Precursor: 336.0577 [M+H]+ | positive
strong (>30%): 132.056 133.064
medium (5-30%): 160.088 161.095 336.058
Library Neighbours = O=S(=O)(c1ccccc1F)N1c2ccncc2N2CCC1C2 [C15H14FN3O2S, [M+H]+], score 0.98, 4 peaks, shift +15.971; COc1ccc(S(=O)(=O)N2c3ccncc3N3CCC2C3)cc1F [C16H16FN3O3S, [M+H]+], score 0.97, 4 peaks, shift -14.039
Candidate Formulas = C10H11F2N5O4S (+1.3 ppm), C9H18FNO7S2 (-1.3 ppm), C15H14ClN3O2S (+2.7 ppm); 97 CHNOPSFCl formulas within 10 ppm
Formula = C15H14ClN3O2S
Groups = sulfonamide, benzene ring, pyridine, pyrrolidine, aryl chloride
Smiles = O=S(=O)(c1ccc(Cl)cc1)N1c2ccncc2N2CCC1C2
Instrument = Bruker timsTOF Pro 2
Collision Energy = 40 eV
Ccs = 173.4
